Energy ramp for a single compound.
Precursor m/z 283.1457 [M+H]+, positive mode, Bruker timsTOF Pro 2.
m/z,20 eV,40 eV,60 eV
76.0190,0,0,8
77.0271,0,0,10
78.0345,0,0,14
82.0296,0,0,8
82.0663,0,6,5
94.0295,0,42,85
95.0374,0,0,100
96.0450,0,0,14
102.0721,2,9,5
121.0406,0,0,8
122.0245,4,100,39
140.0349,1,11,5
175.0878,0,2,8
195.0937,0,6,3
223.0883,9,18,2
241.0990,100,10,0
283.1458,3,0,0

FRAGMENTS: 241.0990 C11H14FN2O3+, 223.0883 C11H12FN2O2+
FORMULA: C14H19FN2O3
SMILES: CC(C)Oc1cc(C(=O)N2CC(F)CC2CO)ccn1
